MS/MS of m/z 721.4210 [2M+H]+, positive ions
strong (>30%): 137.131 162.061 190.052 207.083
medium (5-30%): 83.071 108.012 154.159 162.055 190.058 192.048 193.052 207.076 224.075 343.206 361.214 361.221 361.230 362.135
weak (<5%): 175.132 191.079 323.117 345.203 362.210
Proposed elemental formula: C17H32N2O4S. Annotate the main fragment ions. 361.214 C17H33N2O4S+; 190.052 C7H12NO3S+; 154.159 C10H20N+; 137.131 C10H17+; 108.012 C2H6NO2S+. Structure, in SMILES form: CC1CC(C)(C)CC(CO)(NC(=O)C2CCN(S(C)(=O)=O)CC2)C1. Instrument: Bruker timsTOF Pro 2. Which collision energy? 60 eV. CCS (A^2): 262.2.
